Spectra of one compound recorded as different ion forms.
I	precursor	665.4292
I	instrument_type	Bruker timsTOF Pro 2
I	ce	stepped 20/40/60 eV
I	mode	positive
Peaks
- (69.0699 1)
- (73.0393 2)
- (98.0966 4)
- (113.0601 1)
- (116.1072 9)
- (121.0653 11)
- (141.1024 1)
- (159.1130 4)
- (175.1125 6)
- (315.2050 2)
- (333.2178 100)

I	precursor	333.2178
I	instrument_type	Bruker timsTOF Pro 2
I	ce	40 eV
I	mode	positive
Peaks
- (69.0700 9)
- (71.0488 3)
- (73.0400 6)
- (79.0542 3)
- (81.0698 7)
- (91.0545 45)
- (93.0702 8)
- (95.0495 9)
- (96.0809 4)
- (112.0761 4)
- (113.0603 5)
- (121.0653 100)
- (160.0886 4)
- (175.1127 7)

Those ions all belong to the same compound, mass 332.2110 from 665.4292 as [2M+H]+, 332.2105 from 333.2178 as [M+H]+.
Formula: C19H28N2O3
Fragments: from the [M+H]+ precursor, 121.0653 C8H9O+, 95.0495 C6H7O+, 93.0702 C7H9+, 91.0545 C7H7+, 69.0700 C5H9+
Smiles: C(C)(C)(O)C1CN(C(=O)NCC2(c3ccccc3OC)CCC2)C1
